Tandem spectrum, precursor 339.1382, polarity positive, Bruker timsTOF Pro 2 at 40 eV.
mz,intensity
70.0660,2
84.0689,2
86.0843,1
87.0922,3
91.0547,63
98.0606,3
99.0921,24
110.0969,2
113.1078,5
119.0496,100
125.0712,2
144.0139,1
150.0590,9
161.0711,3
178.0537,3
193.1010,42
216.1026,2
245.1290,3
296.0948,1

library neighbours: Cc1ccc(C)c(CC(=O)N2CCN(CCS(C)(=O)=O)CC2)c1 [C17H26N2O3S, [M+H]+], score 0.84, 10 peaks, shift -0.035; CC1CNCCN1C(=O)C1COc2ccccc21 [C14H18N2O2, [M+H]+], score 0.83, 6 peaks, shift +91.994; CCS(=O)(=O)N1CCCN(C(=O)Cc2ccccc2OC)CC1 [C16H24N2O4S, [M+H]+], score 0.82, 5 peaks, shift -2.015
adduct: [M+H]+
formula: C16H22N2O4S
fragments: 150.0590 C5H12NO2S+, 119.0496 C8H7O+, 113.1078 C6H13N2+, 99.0921 C5H11N2+, 91.0547 C7H7+
smiles: CS(=O)(=O)CCN1CCN(C(=O)C2COc3ccccc32)CC1
name: 1-(2,3-dihydro-1-benzofuran-3-carbonyl)-4-(2-methanesulfonylethyl)piperazine
